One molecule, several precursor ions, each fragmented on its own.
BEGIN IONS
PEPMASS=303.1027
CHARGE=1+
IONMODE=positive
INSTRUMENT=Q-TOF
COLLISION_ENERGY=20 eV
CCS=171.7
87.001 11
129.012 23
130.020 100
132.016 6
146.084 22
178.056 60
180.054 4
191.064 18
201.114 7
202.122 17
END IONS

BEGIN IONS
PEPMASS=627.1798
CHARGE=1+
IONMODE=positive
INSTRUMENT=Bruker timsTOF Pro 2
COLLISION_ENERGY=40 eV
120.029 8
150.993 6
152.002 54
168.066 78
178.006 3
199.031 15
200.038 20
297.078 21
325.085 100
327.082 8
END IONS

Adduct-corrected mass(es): 302.0954 from 303.1027 as [M+H]+, 302.0953 from 627.1798 as [2M+Na]+.
{"formula": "C13H14N6OS", "fragments": "from the [2M+Na]+ precursor, 325.085 C13H14N6NaOS+, 150.993 C4H4N2NaOS+", "smiles": "Cc1cc(C)cc(-n2nnnc2SCc2nnc(C)o2)c1"}
